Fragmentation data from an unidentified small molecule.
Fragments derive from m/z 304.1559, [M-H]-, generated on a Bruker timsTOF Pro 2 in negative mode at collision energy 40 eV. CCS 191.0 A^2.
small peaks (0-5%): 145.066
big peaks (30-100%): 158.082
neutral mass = 305.1627
precursor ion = C17H22NO4-
fragments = 158.082 C7H12NO3-
formula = C17H23NO4
rdbe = 7
groups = carboxylic acid; amide; benzene ring
smiles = Cc1ccc(C)c(CC(=O)N(CC(=O)O)C2CCOCC2)c1
name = 2-[2-(2,5-dimethylphenyl)-N-(oxan-4-yl)acetamido]acetic acid
